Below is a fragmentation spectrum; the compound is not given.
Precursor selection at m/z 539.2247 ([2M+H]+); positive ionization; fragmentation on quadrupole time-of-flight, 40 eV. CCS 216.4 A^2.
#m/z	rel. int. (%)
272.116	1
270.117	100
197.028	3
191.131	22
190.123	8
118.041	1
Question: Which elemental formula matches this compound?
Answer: C13H19NO3S
Question: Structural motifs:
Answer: amide; sulfone; benzene ring
Question: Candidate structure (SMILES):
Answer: C(C)N(CC)C(=O)c1ccc(CS(C)(=O)=O)cc1
